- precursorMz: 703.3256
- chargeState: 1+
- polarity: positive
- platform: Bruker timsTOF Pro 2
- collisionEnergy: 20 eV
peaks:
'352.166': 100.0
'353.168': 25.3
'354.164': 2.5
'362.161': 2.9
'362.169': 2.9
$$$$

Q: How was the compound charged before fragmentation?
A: [2M+H]+
Q: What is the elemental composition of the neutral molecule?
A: C20H21N3O3
Q: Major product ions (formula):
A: 352.166 C20H22N3O3+
